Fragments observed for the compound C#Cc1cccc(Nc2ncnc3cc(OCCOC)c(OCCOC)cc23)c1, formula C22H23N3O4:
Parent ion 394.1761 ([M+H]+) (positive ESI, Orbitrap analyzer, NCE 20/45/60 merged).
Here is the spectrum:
picco 59.0489: 4.9 C3H7O+
picco 250.0971: 5.9 C15H12N3O+
picco 276.0766: 11.0 C16H10N3O2+
picco 277.0844: 3.9
picco 278.0921: 100.0 C16H12N3O2+
picco 304.1077: 8.0 C18H14N3O2+
picco 336.1338: 11.9 C19H18N3O3+
picco 394.1758: 68.8 C22H24N3O4+
